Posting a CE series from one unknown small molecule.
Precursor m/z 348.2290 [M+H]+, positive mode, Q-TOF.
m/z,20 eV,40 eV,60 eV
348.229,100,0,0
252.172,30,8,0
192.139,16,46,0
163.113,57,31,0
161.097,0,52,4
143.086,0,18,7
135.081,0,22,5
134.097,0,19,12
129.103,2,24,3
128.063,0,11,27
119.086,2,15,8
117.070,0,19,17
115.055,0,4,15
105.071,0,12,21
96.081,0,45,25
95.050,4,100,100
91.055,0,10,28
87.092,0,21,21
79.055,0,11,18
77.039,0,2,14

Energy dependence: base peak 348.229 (C19H30N3O3+) at low CE -> 95.050 (C6H7O+) at high CE.
1. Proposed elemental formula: C19H29N3O3
2. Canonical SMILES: C1CN(C(C)=O)CCN1C(=O)CN1CCCCCC1c1ccc(C)o1
